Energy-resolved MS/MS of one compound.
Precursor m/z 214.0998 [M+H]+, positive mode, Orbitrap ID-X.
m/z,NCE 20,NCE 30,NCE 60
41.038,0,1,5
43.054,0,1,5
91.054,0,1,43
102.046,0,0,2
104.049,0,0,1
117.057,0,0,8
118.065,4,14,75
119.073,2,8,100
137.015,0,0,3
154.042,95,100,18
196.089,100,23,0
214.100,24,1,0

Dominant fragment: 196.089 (C11H15ClN+) at low energy, 119.073 (C8H9N+) at high energy.
Which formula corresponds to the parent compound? C11H16ClNO. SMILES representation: CC(C)NCC(O)c1ccccc1Cl. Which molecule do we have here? Clorprenaline.
